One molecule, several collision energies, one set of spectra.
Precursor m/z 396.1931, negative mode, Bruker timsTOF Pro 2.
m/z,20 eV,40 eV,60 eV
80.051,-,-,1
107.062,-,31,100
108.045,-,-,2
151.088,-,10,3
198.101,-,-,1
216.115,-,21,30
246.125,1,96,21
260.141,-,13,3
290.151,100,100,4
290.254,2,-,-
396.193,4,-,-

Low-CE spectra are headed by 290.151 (C15H20N3O3-); high-CE spectra are headed by 107.062 (C6H7N2-).
{"adduct": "[M-H]-", "fragments": "290.151 C15H20N3O3-, 260.141 C14H18N3O2-, 246.125 C13H16N3O2-, 216.115 C12H14N3O-, 107.062 C6H7N2-", "formula": "C22H27N3O4", "smiles": "CC1Cc2c(C(=O)N3Cc4ccccc4OC4(CCOCC4)C3)n[nH]c2C(C)O1"}
